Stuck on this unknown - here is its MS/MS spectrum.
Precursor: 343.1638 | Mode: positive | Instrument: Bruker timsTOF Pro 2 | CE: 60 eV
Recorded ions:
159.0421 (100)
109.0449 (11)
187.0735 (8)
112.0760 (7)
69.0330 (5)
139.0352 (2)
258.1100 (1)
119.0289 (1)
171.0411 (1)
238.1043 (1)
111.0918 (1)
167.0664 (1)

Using [M+H]+, the arithmetic 343.1638 - 1.0073 gives 342.1565 Da for M.
Accurate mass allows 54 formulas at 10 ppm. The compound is C17H21F3N2O2 (+3.0 ppm, 7 rings plus double bonds).
Working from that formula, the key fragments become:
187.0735 C10H10F3+, loss of C7H12N2O2
112.0760 C6H10NO+, loss of C11H12F3NO
109.0449 C7H6F+, loss of C10H16F2N2O2
69.0330 C4H5O+, loss of C13H17F3N2O
Which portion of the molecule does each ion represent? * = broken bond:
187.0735 *C(C)(C)c1cccc(C(F)(F)F)c1
112.0760 *CCNC(=O)C1CC1
69.0330 *C(=O)C1CC1
The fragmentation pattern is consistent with FC(F)(F)c1cccc(C(C)(C)C(=O)NCCNC(=O)C2CC2)c1, formula C17H21F3N2O2.
